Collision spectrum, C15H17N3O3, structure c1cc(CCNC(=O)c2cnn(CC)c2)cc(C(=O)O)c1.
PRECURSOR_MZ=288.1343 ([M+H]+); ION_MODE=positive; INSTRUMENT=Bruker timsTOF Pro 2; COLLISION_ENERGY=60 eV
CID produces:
# ABUNDANT (30-100%)
95.0232 [C4H3N2O+], 103.0540 [C8H7+], 77.0393 [C6H5+]
# LESS ABUNDANT (5-30%)
123.0548 [C6H7N2O+], 77.0364, 79.0540 [C6H7+], 105.0701 [C8H9+], 130.0651 [C9H8N+]
Collision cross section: 162.9
